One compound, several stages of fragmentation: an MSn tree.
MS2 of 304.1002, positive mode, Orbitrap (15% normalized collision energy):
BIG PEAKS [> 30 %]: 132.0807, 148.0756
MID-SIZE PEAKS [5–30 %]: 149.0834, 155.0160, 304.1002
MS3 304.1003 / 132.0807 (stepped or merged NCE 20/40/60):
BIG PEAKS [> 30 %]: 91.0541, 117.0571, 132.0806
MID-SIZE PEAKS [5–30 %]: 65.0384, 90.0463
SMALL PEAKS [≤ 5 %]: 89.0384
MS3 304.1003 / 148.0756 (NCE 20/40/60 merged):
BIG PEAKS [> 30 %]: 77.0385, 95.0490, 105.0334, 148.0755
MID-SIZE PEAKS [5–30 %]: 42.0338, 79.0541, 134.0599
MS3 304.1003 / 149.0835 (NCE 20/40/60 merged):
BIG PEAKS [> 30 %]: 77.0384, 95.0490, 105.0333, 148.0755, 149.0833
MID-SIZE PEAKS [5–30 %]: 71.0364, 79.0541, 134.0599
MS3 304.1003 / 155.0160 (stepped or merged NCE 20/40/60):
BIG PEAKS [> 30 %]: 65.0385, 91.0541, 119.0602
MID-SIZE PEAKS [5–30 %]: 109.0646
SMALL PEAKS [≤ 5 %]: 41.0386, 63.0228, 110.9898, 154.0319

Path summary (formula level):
C16H18NO3S+, minus C7H8O3S gives C9H10N+
C16H18NO3S+, minus C7H8O2S gives C9H10NO+
C16H18NO3S+, minus C7H7O2S gives C9H11NO+
C16H18NO3S+, minus C9H11NO gives C7H7O2S+
Q: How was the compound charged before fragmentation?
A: [M+H]+
Q: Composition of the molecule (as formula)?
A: C16H17NO3S
Q: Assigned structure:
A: c1cc(C)ccc1S(=O)(=O)N(C)CC(=O)c1ccccc1
